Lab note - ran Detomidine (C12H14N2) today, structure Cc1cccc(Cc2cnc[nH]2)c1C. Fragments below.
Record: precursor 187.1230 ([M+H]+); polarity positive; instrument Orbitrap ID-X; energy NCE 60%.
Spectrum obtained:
    81.0443 / 100
    54.0335 / 22
